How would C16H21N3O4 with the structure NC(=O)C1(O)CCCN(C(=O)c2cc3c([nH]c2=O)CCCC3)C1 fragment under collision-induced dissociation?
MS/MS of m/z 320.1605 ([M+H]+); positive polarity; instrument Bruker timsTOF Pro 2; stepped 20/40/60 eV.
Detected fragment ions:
**over 30%** 176.0711 [C10H10NO2+], 320.1610 [C16H22N3O4+]
**5 to 30%** 145.0975 [C6H13N2O2+], 93.0701, 120.0812 [C8H10N+]
**up to 5%** 148.0759 [C9H10NO+], 127.0868 [C6H11N2O+], 100.0760 [C5H10NO+], 194.0817, 103.0543, 77.0387, 91.0544, 106.0292 [C6H4NO+], 275.1392 [C15H19N2O3+], 130.0657 [C9H8N+]
